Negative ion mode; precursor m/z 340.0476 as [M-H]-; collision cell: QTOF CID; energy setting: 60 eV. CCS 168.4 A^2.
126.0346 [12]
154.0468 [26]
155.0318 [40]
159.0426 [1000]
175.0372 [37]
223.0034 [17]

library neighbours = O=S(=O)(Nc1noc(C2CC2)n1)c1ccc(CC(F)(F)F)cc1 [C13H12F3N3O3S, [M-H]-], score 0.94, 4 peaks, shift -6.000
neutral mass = 341.0545
candidate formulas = C12H14F3NO5S (+1.2 ppm), C10H18Cl2N5O2P (-7.7 ppm), C18H7F4N3 (-8.0 ppm), C9H16Cl2F3N3O3 (+8.2 ppm); 96 CHNOPSFCl formulas within 10 ppm
formula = C12H14F3NO5S
precursor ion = C12H13F3NO5S-
smiles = COC(=O)C(O)CNS(=O)(=O)c1ccc(C(F)(F)F)cc1C
